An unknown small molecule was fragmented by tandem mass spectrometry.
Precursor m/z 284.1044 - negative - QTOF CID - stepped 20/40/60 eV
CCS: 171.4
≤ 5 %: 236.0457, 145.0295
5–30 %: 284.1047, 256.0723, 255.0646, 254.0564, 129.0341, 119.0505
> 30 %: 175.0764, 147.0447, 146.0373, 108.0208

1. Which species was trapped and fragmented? [M-H]-
2. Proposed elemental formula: C15H15N3O3
3. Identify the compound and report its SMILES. CCOc1cccc2c1OCC(C(=O)Nc1cn[nH]c1)=C2
